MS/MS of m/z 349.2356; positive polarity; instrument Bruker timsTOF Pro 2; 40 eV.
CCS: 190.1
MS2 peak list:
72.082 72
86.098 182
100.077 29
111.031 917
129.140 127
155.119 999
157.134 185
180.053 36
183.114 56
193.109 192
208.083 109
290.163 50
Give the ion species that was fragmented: [M+H]+. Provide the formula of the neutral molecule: C17H28N6O2. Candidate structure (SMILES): CCCN1CCCN(C(=O)Nc2ncn(C3CCCCC3)n2)CC1=O.
